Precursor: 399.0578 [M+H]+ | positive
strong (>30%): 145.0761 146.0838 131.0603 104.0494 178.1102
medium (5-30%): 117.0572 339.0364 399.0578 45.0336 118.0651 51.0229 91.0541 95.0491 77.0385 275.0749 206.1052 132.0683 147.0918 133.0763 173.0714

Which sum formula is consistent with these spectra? C17H16ClFN2O4S. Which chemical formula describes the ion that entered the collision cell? C17H17ClFN2O4S+. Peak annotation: 339.0364 C15H13ClFN2O2S+, 178.1102 C10H14N2O+, 146.0838 C9H10N2+, 145.0761 C9H9N2+, 131.0603 C8H7N2+, 117.0572 C8H7N+, 104.0494 C7H6N+, 45.0336 C2H5O+. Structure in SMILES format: COCC(=O)N1CCc2c(NS(=O)(=O)c3cc(F)ccc3Cl)cccc21. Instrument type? Orbitrap ID-X, MSn scans merged into one pseudo-MS2. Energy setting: NCE 20/30/40/60 merged.
